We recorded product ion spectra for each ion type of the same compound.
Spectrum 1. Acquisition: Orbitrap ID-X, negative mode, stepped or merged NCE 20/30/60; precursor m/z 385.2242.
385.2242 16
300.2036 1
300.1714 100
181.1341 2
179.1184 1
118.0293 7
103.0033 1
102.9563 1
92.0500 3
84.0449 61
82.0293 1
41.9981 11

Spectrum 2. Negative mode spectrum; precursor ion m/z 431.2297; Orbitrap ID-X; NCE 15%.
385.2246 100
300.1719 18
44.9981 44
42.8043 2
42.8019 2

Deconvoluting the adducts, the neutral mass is 386.2315 from 385.2242 as [M-H]-, 386.2315 from 431.2297 as [M+HCOO]-.
formula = C21H30N4O3
fragments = from the [M-H]- precursor, 300.1714 C17H22N3O2-; 118.0293 C7H4NO-; 92.0500 C6H6N-; 84.0449 C4H6NO-; 41.9981 CNO-
smiles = N1(CCC(=O)N(C)CC2CCN(C(=O)Nc3ccccc3)CC2)CCCC1=O
